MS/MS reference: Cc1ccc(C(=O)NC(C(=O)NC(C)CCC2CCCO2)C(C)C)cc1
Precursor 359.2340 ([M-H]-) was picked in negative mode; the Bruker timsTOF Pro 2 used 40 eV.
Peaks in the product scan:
strong (> 30 %) | 91.055 [C7H7-]; 216.103 [C13H14NO2-]; 224.117 [C11H16N2O3-]; 267.171 [C14H23N2O3-]; 359.235 [C21H31N2O3-]
medium (5–30 %) | 130.063; 130.067 [C9H8N-]; 134.061 [C8H8NO-]; 145.054 [C9H7NO-]; 172.113 [C12H14N-]; 188.108 [C12H14NO-]; 190.123 [C12H16NO-]; 215.118 [C13H15N2O-]; 233.129 [C13H17N2O2-]; 316.179 [C18H24N2O3-]
weak (≤ 5 %) | 172.109
Ion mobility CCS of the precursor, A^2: 193.1
